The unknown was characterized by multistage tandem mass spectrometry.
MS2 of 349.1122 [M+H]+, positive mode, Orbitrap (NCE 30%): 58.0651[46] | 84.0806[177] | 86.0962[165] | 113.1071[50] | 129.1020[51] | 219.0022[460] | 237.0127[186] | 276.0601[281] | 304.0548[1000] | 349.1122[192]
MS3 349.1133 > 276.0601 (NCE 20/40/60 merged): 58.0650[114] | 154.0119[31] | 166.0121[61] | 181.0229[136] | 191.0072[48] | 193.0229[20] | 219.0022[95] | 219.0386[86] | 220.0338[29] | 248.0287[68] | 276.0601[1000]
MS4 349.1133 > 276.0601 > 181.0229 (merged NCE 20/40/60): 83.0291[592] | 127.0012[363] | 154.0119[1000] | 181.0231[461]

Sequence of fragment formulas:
C16H18FN4O2S+ -(C3H7NO)-> C13H11FN3OS+ -(C5H5NO)-> C8H6FN2S+
What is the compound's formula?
C16H17FN4O2S
What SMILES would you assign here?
CN(C)CCCN(C(=O)c1ccno1)c1nc2ccc(F)cc2s1
